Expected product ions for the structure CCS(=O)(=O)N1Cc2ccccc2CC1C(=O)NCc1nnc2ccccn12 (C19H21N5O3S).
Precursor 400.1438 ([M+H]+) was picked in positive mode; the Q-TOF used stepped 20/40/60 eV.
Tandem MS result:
weak, 0-5%: 78.0341	158.0972 [C11H12N+] | medium, 5-30%: 120.0563 [C6H6N3+]	149.0829 [C7H9N4+]	175.0626 [C8H7N4O+]	224.0749 [C11H14NO2S+] | strong, 30-100%: 130.0658 [C9H8N+]	132.0611	400.1457 [C19H22N5O3S+]
Collision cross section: 186.9
